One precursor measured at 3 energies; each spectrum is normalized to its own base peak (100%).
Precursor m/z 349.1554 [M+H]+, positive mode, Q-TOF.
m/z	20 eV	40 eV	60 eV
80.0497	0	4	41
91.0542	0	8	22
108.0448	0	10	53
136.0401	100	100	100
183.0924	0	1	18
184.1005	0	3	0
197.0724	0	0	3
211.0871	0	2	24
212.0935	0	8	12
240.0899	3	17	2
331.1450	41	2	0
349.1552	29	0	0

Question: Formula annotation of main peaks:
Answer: 331.1450 C21H19N2O2+; 240.0899 C14H12N2O2+; 212.0935 C13H12N2O+; 211.0871 C13H11N2O+; 183.0924 C12H11N2+; 136.0401 C7H6NO2+; 108.0448 C6H6NO+; 91.0542 C7H7+
Question: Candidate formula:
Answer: C21H20N2O3
Question: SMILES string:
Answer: Cc1ccc(C(=O)Nc2ccc(OCc3ccccc3)cc2C)c(=O)[nH]1
Question: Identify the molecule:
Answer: N-[4-(benzyloxy)-2-methylphenyl]-6-methyl-2-oxo-1,2-dihydropyridine-3-carboxamide
